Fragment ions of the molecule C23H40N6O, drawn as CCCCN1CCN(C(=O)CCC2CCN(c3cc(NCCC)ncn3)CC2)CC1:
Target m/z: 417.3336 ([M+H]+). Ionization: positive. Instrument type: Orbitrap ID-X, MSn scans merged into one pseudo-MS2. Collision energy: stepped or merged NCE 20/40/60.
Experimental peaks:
44.049,49 / 87.091,40 / 100.112,68 / 143.154,288 / 165.113,89 / 257.176,123 / 275.187,346 / 417.333,999
